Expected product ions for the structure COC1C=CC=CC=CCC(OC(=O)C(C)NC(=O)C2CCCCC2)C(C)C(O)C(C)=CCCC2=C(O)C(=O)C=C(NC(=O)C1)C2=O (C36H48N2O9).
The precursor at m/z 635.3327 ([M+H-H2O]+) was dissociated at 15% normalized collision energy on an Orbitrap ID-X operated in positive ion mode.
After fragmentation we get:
90.055 3
182.118 2
200.128 58
376.191 2
386.175 4
404.185 100
418.201 2
436.211 38
635.331 2
